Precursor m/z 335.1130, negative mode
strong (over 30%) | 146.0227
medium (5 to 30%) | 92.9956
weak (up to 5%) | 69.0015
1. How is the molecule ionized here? [M-H]-
2. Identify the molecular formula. C16H15F3N4O
3. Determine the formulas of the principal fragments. 146.0227 C6H3F3N-
4. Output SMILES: O=C(NC1CCN(c2ccccn2)C1)c1cccnc1C(F)(F)F
5. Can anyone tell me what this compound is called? N-[1-(pyridin-2-yl)pyrrolidin-3-yl]-2-(trifluoromethyl)pyridine-3-carboxamide
6. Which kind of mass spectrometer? Bruker timsTOF Pro 2
7. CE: 60 eV
8. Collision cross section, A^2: 176.6
